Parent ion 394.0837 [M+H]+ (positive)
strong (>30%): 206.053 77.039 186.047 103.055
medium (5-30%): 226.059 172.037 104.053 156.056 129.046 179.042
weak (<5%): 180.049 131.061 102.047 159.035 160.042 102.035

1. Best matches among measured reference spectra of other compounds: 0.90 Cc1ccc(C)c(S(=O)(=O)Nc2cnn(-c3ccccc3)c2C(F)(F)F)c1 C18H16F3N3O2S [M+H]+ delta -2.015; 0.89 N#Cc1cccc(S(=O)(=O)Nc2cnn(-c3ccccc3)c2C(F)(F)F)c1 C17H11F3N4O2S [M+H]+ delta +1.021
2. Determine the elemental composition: C18H14F3N3O2S
3. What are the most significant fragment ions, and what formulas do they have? 226.059 C10H7F3N3+, 206.053 C10H6F2N3+, 186.047 C10H5FN3+, 77.039 C6H5+
4. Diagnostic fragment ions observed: 77.039 = phenyl
5. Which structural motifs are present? sulfonamide; benzene ring; pyrazole; trifluoromethyl
6. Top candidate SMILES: C=Cc1ccc(S(=O)(=O)Nc2cnn(-c3ccccc3)c2C(F)(F)F)cc1
7. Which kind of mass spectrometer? Bruker timsTOF Pro 2
8. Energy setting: 60 eV
9. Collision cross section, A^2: 186.2
